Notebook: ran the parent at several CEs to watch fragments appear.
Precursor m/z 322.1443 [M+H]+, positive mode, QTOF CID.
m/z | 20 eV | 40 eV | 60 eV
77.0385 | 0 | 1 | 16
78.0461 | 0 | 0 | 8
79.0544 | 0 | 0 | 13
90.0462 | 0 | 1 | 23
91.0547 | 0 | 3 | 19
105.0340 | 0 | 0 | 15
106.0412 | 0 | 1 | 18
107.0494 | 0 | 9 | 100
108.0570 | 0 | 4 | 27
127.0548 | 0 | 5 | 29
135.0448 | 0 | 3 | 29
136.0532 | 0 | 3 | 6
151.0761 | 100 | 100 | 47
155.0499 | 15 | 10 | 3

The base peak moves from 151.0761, C9H11O2+, at the lowest energy to 107.0494, C7H7O+, at the highest.
{"fragments": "155.0499 C11H7O+; 151.0761 C9H11O2+; 135.0448 C8H7O2+; 127.0548 C10H7+; 108.0570 C7H8O+; 107.0494 C7H7O+; 106.0412 C7H6O+; 105.0340 C7H5O+", "formula": "C20H19NO3", "name": "N-[(3,4-dimethoxyphenyl)methyl]naphthalene-2-carboxamide", "smiles": "COc1ccc(CNC(=O)c2ccc3ccccc3c2)cc1OC"}
